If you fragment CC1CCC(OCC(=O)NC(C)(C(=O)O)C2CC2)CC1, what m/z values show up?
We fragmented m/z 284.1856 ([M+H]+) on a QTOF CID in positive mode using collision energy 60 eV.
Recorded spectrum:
65.039  2 (C5H5+)
76.040  6 (C2H6NO2+)
84.081  100 (C5H10N+)
85.065  4 (C5H9O+)
95.049  13 (C6H7O+)
97.102  6 (C7H13+)
112.076  24 (C6H10NO+)
113.060  7 (C6H9O2+)
